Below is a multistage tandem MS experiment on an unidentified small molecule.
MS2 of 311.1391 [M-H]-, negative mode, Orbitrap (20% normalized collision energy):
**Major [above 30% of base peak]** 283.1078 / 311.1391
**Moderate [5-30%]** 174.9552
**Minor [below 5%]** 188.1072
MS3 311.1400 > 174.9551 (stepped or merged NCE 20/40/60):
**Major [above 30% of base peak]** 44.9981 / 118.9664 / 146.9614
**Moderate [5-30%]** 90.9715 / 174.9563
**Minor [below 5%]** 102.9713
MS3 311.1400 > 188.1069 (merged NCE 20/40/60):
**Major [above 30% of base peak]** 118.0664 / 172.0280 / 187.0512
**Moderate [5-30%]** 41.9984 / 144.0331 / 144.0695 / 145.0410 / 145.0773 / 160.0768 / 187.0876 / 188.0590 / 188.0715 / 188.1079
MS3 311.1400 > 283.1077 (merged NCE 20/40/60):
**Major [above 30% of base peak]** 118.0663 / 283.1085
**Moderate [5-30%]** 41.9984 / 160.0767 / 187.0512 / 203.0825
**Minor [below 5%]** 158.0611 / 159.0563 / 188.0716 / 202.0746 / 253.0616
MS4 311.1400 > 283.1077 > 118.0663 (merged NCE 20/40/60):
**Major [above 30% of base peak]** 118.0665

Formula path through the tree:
C18H19N2O3- -(C6H5NO2)-> C12H14NO-
C18H19N2O3- -(C2H4)-> C16H15N2O3- -(C8H7NO3)-> C8H8N-
formula	C18H20N2O3
smiles	CC(=O)Nc1ccc(C2(C(=O)NCc3ccco3)CCC2)cc1
name	1-(4-ACETAMIDOPHENYL)-N-[(FURAN-2-YL)METHYL]CYCLOBUTANE-1-CARBOXAMIDE
